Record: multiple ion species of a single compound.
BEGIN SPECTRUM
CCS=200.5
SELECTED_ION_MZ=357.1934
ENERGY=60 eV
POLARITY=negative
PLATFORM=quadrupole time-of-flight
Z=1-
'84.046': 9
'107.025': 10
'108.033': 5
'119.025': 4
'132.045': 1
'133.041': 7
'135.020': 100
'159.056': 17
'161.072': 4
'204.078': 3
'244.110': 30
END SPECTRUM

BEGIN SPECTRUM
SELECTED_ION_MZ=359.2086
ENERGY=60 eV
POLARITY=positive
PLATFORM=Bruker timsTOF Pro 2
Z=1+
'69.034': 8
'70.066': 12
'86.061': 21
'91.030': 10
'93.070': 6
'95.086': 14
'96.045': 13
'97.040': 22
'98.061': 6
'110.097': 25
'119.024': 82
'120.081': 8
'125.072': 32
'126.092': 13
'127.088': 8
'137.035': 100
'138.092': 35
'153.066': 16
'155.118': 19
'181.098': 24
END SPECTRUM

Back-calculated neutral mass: 358.2007 from 357.1934 as [M-H]-, 358.2013 from 359.2086 as [M+H]+.
FORMULA: C19H26N4O3
FRAGMENTS: from the [M-H]- precursor, 244.110 C13H14N3O2-; 159.056 C9H7N2O-; 135.020 C6H3N2O2-; 107.025 C5H3N2O-; 84.046 C4H6NO-
SMILES: O=C(Nc1ccc(OC2CCCC2)nc1)N1CCC(N2CCCC2=O)C1
NAME: N-[6-(cyclopentyloxy)pyridin-3-yl]-2-oxo-[1,3'-bipyrrolidine]-1'-carboxamide
